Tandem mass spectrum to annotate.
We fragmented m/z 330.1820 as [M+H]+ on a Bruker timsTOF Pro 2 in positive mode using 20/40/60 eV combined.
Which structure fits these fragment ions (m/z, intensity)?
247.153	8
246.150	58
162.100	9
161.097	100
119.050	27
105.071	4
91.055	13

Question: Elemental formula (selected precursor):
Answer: C18H24N3O3+
Question: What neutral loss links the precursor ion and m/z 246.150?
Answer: C3H4N2O
Question: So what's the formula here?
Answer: C18H23N3O3
Question: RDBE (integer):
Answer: 9
Question: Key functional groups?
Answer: alcohol, tertiary amine, benzene ring, pyrrolidine
Question: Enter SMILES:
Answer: Cc1nnc(C2CC(O)CN2Cc2cccc3c2OC(C)(C)C3)o1
